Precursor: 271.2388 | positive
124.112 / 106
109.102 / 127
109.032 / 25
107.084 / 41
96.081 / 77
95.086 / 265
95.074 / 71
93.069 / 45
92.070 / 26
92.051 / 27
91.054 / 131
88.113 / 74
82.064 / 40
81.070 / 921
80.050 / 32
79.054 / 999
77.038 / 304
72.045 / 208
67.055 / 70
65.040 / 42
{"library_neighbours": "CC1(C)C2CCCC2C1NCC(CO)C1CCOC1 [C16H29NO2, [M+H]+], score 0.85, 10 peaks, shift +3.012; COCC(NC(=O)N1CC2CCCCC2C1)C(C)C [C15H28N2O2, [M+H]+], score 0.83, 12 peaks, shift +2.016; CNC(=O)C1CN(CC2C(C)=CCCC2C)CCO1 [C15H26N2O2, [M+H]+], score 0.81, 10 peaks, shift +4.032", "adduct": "[M+H]+", "neutral_mass": "270.2307", "candidate_formulas": "C15H30N2O2 (+2.9 ppm)", "formula": "C15H30N2O2", "fragments": "124.112 C8H14N+; 109.102 C8H13+; 95.086 C7H11+; 91.054 C7H7+; 81.070 C6H9+; 79.054 C6H7+; 77.038 C6H5+; 72.045 C3H6NO+", "rdbe": "2", "smiles": "CCN(C(=O)NCCC1CCC(OC)CC1)C(C)C", "instrument": "Bruker timsTOF Pro 2", "collision_energy": "60 eV", "ccs": "161.4"}
